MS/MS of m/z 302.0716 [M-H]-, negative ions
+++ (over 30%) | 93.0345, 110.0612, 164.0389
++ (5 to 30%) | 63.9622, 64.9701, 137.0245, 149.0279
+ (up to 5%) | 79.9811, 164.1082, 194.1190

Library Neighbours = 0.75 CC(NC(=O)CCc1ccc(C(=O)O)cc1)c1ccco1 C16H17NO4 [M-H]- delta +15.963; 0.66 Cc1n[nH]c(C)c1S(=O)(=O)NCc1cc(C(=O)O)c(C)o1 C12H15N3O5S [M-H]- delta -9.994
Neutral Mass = 303.0777
Formula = C12H17NO6S
Fragments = 164.0389 C5H10NO3S-, 149.0279 C5H9O3S-, 137.0245 C7H5O3-, 110.0612 C6H8NO-, 93.0345 C6H5O-, 79.9811 H2NO2S-, 64.9701 HO2S-, 63.9622 O2S-
Groups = carboxylic acid, sulfonamide, furan
Smiles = Cc1oc(CNS(=O)(=O)CC2CCCO2)cc1C(=O)O
Instrument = Orbitrap ID-X
Collision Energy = NCE 30
